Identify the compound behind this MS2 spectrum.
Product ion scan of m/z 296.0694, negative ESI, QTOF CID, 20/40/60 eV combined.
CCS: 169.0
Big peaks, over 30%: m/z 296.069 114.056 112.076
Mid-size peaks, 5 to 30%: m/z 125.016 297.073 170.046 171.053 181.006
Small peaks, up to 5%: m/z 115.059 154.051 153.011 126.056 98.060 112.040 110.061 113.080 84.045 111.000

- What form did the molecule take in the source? [M-H]-
- Formula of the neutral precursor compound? C14H16ClNO4
- Inferred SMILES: O=C(O)C1CCCN1C(=O)COCc1ccccc1Cl
